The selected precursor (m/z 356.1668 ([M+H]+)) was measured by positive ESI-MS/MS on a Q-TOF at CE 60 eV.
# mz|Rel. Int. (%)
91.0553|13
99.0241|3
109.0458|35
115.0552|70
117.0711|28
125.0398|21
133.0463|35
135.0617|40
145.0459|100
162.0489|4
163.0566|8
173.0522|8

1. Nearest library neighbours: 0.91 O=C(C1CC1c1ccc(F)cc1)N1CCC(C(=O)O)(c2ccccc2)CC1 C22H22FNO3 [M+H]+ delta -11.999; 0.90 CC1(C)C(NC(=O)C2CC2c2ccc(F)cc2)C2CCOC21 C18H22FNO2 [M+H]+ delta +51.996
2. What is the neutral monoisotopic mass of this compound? 355.1584
3. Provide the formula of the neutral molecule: C21H22FNO3
4. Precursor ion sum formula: C21H23FNO3+
5. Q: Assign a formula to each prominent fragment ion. 145.0459 C10H6F+, 135.0617 C9H8F+, 109.0458 C7H6F+
6. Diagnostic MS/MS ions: 109.0458 = fluorobenzyl
7. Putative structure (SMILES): c1cccc(CC(CCC(=O)O)NC(=O)C2CC2c2cccc(F)c2)c1
8. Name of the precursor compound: 4-{[2-(3-fluorophenyl)cyclopropyl]formamido}-5-phenylpentanoic acid
